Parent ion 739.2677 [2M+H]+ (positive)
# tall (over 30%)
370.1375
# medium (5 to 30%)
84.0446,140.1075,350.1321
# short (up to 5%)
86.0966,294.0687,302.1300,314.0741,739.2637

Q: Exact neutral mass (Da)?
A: 369.1300
Q: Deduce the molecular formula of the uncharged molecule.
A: C17H18F3N3O3
Q: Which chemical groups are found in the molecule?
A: lactam; benzene ring; aryl fluoride
Q: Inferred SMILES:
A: CC(C)CN1CC(c2nc(-c3cc(OC(F)F)ccc3F)no2)CC1=O
Q: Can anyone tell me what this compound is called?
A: 4-{3-[5-(difluoromethoxy)-2-fluorophenyl]-1,2,4-oxadiazol-5-yl}-1-(2-methylpropyl)pyrrolidin-2-one
Q: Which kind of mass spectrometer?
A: Bruker timsTOF Pro 2
Q: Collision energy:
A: stepped 20/40/60 eV
Q: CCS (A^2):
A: 250.2
